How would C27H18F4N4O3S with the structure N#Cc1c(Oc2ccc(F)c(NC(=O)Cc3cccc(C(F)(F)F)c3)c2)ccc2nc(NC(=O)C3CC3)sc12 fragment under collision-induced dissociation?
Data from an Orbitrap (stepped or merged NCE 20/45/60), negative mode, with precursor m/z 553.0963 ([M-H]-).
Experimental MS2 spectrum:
mz,intensity
57.975,13
159.042,27
178.051,5
187.992,9
189.000,21
215.987,17
257.026,19
258.033,4
325.019,17
393.045,26
485.068,10
553.094,100
